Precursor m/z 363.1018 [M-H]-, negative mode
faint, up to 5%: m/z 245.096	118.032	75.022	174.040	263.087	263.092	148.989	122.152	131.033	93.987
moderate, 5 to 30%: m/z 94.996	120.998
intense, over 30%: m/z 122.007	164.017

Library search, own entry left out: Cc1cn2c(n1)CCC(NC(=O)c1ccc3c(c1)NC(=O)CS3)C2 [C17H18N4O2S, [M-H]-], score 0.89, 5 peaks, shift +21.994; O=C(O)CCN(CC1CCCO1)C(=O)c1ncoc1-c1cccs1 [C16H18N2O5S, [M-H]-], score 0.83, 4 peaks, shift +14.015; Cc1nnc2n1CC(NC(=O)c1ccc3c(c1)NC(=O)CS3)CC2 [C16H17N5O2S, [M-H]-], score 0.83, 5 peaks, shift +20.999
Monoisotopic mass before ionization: 364.1093
What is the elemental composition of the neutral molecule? C17H20N2O5S
What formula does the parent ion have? C17H19N2O5S-
Which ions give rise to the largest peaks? 164.017 C8H6NOS-, 122.007 C6H4NS-
Anyone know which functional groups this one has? carboxylic acid, amide, lactam, thioether, benzene ring
Deduced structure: O=C(O)CCN(C(=O)c1ccc2c(c1)NC(=O)CS2)C1CCOCC1
Proposed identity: 3-[N-(oxan-4-yl)-1-(3-oxo-3,4-dihydro-2H-1,4-benzothiazin-6-yl)formamido]propanoic acid
Which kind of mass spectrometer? Bruker timsTOF Pro 2
Energy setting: 60 eV
Collision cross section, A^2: 270.8
